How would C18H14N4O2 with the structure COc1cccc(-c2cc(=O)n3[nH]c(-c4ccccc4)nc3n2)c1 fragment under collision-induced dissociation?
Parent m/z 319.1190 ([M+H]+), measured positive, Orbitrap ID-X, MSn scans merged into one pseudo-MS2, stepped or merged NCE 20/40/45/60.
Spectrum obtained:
77.038 : 16; 89.038 : 14; 95.049 : 11; 116.049 : 25; 176.071 : 15; 234.090 : 20; 277.109 : 64; 319.119 : 100
